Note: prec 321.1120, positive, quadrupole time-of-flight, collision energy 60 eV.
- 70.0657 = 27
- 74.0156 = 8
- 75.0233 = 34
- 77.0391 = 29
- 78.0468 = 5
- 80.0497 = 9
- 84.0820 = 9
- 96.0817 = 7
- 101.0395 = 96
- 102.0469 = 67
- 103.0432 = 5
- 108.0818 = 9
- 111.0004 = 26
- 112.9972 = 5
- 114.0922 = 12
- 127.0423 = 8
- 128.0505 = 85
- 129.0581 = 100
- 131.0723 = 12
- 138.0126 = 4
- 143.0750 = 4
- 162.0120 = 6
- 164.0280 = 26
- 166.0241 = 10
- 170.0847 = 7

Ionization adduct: [M+H]+
Molecular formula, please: C15H17ClN4O2
What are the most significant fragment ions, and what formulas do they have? 77.0391 C6H5+, 75.0233 C6H3+, 70.0657 C4H8N+
List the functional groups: ester; methoxy; tertiary amine; benzene ring; pyrrolidine; aryl chloride
Candidate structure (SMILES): COC(=O)C1CCCN1Cc1cn(-c2ccc(Cl)cc2)nn1
